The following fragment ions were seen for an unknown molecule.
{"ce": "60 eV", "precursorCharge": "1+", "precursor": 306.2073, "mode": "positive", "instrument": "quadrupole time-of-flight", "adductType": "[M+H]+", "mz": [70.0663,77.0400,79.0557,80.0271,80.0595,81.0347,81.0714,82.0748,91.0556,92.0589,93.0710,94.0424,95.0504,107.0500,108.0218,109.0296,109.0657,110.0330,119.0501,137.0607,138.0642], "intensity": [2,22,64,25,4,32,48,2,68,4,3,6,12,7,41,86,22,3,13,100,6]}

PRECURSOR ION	C18H28NO3+
FRAGMENTS	137.0607 C8H9O2+; 109.0296 C6H5O2+; 91.0556 C7H7+; 81.0714 C6H9+; 79.0557 C6H7+
FORMULA	C18H27NO3
RDBE	6
SMILES	C1(C2CCCN2C(=O)c2ccoc2CCC)CCCCC1O
NAME	2-[1-(2-propylfuran-3-carbonyl)pyrrolidin-2-yl]cyclohexan-1-ol
